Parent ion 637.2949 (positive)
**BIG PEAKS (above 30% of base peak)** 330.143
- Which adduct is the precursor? [2M+Na]+
- Candidate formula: C15H21N3O4
- Unsaturation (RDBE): 7
- Instrument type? Bruker timsTOF Pro 2
- Which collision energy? 20 eV
- CCS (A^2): 241.3
